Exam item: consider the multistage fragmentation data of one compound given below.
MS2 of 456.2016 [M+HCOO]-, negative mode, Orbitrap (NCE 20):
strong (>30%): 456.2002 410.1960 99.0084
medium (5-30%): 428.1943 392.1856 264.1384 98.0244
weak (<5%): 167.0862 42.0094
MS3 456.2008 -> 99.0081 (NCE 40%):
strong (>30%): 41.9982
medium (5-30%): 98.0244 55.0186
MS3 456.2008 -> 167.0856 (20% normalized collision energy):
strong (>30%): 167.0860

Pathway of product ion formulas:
C25H30NO7- -(C21H27NO4)-> C4H3O3-
C25H30NO7- -(C12H19NO7)-> C13H11-
formula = C24H29NO5
class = Benzene and substituted derivatives / Biphenyls and derivatives
smiles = CCOC(=O)C(C)CC(Cc1ccc(-c2ccccc2)cc1)NC(=O)CCC(=O)O
name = Sacubitril
